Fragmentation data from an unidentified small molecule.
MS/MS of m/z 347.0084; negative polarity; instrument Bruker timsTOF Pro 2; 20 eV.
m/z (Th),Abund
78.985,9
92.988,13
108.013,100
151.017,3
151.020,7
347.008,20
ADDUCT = [M-H]-
FORMULA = C12H17BrN2O3S
SMILES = CNS(=O)(=O)CC(=O)NC(C)Cc1ccccc1Br
NAME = N-[1-(2-bromophenyl)propan-2-yl]-2-(methylsulfamoyl)acetamide
